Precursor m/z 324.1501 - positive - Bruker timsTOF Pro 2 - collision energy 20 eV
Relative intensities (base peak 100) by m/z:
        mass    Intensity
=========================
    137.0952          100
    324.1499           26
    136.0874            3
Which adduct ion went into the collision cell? [M+H]+. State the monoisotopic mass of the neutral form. 323.1416. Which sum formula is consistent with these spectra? C14H21N5O2S. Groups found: sulfonamide; pyridine; imidazole. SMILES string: CC(C)Cn1cnc(S(=O)(=O)Nc2ccc(N(C)C)cn2)c1. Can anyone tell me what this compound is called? N-[5-(dimethylamino)pyridin-2-yl]-1-(2-methylpropyl)-1H-imidazole-4-sulfonamide.
